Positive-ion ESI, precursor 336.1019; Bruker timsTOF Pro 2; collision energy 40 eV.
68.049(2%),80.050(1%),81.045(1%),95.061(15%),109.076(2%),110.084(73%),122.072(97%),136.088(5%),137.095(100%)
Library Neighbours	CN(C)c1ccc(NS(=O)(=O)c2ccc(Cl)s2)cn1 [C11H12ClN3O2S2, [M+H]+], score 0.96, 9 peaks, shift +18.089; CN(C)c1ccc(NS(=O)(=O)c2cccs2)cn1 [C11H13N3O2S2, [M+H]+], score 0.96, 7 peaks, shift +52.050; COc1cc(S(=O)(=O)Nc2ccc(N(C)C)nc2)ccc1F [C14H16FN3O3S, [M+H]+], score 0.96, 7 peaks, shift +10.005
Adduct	[M+H]+
Neutral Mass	335.0940
Formula	C15H17N3O4S
Smiles	N(c1ccc(N(C)C)nc1)S(=O)(=O)c1ccc(C(=O)OC)cc1
